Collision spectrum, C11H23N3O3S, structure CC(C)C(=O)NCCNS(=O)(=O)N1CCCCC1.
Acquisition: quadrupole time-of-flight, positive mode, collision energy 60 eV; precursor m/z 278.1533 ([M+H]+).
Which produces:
strong (>30%): 86.0968 113.1083
medium (5-30%): 84.0807 97.0764 98.0848 114.0925
weak (<5%): 69.0711 123.0233
Collision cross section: 157.6
